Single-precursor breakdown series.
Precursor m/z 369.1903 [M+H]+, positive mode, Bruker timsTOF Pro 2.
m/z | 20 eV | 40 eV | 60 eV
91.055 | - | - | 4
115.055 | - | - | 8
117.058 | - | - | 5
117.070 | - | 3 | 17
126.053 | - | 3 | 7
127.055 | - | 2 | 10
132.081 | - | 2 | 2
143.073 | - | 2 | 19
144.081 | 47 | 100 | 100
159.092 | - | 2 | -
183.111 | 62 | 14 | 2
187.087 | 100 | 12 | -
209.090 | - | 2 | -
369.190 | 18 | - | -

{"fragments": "187.087 C11H11N2O+, 183.111 C7H14F3N2+, 127.055 C10H7+", "formula": "C18H23F3N4O", "smiles": "CC1CN(C(=O)NCCc2cc3ccccc3[nH]2)CCN1CC(F)(F)F"}
